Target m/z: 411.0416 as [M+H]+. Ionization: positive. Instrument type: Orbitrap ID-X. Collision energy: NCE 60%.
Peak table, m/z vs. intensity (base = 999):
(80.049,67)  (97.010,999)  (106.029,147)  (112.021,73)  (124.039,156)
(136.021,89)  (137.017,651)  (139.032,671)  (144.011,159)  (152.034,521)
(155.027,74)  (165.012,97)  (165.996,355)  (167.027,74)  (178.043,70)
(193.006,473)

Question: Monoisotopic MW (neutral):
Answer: 410.0355
Question: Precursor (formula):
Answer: C15H15N4O6S2+
Question: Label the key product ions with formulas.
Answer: 152.034 C7H6NO3+; 139.032 C6H7N2S+; 137.017 C6H5N2S+
Question: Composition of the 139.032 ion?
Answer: C6H7N2S+
Question: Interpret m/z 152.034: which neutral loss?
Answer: C8H9N3O3S2
Question: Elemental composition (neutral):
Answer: C15H14N4O6S2
Question: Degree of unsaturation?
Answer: 11
Question: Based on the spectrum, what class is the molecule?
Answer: Lactams / Beta lactams
Question: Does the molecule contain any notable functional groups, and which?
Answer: carboxylic acid; amide; lactam; thioether; thiazole
Question: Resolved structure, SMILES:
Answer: Nc1nc(C(=CCC(=O)O)C(=O)NC2C(=O)N3C(C(=O)O)=CCSC23)cs1
Question: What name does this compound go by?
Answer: ceftibuten
